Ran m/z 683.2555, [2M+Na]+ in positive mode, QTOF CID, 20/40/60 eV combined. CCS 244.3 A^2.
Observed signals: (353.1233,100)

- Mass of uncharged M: 330.1328
- MolecularFormula: C16H18N4O4
- Parent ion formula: C32H36N8NaO8+
